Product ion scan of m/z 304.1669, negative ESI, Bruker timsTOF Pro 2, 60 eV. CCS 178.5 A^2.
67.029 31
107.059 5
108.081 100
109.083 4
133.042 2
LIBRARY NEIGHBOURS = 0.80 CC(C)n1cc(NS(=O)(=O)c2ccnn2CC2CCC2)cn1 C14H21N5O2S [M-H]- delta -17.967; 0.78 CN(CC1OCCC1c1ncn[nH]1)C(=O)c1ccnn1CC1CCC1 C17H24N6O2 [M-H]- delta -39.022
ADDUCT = [M-H]-
FORMULA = C16H23N3O3
RDBE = 7
SMILES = O=C(NC1(C(=O)O)CCCCC1)c1ccnn1CC1CCC1
